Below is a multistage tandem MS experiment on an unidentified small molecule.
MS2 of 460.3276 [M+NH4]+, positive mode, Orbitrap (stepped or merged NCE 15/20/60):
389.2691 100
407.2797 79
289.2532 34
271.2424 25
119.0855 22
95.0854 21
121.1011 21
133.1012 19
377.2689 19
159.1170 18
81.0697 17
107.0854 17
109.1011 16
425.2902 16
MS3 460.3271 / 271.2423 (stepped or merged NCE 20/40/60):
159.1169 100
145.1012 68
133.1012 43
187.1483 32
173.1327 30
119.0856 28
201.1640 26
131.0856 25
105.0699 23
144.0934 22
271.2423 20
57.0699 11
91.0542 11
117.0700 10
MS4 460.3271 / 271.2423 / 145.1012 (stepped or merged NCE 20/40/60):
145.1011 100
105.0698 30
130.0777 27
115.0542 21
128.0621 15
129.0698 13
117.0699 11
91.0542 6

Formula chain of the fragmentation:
C24H46NO7+, minus C4H15NO7 gives C20H31+, minus C9H18 gives C11H13+
Q: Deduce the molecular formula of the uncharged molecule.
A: C24H42O7
Q: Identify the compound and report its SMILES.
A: CC(CCOC(=O)CCC(=O)O)CCC1(C)C(C)CCC2(C)C1CC(O)C(O)C2(C)O
